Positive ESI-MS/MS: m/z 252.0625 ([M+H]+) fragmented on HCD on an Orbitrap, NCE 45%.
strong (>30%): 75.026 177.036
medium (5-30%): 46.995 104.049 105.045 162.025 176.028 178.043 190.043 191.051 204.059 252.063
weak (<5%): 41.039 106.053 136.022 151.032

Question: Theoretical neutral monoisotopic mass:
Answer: 251.0551
Question: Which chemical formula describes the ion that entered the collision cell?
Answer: C11H14N3S2+
Question: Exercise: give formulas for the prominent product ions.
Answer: 204.059 C10H10N3S+, 191.051 C9H9N3S+, 190.043 C9H8N3S+, 178.043 C8H8N3S+, 177.036 C8H7N3S+, 176.028 C8H6N3S+, 75.026 C3H7S+, 46.995 CH3S+
Question: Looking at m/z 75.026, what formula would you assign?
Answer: C3H7S+
Question: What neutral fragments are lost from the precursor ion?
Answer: CH4S (methanethiol) to 204.059
Question: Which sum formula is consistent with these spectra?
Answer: C11H13N3S2
Question: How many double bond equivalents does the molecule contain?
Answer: 7
Question: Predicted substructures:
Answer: aniline nitrogen, thioether, pyridine, thiazole
Question: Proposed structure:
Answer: c1(-c2cccnc2)csc(NCCSC)n1
